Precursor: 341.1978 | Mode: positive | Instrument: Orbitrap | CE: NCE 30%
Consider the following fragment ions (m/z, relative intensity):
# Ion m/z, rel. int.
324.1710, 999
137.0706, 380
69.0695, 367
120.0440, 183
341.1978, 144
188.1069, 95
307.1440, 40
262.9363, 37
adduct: [M+H]+
formula: C19H24N4O2
class: Benzenoids > Phenol ethers
groups: benzene ring
smiles: N=C(N)c1ccc(OCCCCCOc2ccc(C(=N)N)cc2)cc1
name: pentamidine
